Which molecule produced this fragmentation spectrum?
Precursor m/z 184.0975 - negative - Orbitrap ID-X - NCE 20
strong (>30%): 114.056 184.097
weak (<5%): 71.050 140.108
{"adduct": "[M-H]-", "neutral_mass": "185.1052", "precursor_ion": "C9H14NO3-", "fragments": "140.108 C8H14NO-, 114.056 C5H8NO2-, 71.050 C4H7O-", "neutral_losses": "CO2 (carbon dioxide) to 140.108", "formula": "C9H15NO3", "rdbe": "3", "groups": "carboxylic acid, amide, pyrrolidine", "smiles": "CC(C)C(=O)N1CCCC1C(=O)O", "name": "1-(2-methylpropanoyl)pyrrolidine-2-carboxylic acid"}
